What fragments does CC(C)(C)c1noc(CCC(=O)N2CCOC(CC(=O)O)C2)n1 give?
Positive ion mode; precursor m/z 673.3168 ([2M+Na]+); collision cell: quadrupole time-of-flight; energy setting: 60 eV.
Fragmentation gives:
# m/z	height
348.153	100
250.068	38
292.092	21
150.053	10
168.064	8
